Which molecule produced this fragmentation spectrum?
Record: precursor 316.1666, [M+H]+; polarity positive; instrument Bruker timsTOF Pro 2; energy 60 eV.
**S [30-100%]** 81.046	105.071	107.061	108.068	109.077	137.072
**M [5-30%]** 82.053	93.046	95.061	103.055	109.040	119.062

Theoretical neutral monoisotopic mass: 315.1583. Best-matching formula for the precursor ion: C17H22N3O3+. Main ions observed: 137.072 C7H9N2O+, 109.077 C6H9N2+, 107.061 C6H7N2+, 105.071 C8H9+, 81.046 C4H5N2+. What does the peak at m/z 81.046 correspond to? C4H5N2+. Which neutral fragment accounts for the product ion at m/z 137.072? C10H13NO2. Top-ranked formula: C17H21N3O3. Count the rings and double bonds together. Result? 9. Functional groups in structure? amide, benzene ring, imidazole. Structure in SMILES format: Cc1ccc(OCC(=O)NC2(c3ncc[nH]3)CCOC2)cc1C.
